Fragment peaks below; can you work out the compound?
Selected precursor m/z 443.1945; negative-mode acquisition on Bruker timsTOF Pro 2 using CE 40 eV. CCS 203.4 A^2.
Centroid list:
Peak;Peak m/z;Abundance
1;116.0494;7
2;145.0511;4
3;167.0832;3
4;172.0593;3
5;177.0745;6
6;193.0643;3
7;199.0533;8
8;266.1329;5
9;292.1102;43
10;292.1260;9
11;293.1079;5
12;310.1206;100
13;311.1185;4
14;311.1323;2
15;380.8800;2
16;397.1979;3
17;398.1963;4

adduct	[M+HCOO]-
formula	C21H26N4O4
smiles	O=C(NCC(=O)N1CCCCC1C(=O)N1CCOCC1)c1cc2ccccc2[nH]1
